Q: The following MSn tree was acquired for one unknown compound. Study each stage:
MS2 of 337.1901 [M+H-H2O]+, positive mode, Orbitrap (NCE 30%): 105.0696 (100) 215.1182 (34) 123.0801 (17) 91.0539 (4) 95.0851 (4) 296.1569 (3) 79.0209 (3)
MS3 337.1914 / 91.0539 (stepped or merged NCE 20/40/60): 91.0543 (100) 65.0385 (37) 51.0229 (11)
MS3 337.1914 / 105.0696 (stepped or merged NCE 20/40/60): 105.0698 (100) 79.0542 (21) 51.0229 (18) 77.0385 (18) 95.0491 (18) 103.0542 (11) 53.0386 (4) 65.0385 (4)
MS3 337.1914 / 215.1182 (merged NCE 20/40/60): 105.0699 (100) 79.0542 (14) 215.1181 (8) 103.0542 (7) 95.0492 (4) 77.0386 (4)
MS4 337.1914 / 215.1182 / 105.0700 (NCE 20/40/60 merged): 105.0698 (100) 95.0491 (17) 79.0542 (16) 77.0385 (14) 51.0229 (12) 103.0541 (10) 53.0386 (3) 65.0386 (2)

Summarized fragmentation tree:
C21H25N2O2+, minus C14H18N2O2 gives C7H7+
C21H25N2O2+, minus C13H16N2O2 gives C8H9+
C21H25N2O2+, minus C8H10O gives C13H15N2O+, minus C5H6N2O gives C8H9+
1. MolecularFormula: C21H26N2O3
2. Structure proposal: Cc1ccc(Cn2cccc(NC(=O)CC3(O)CCCCC3)c2=O)cc1
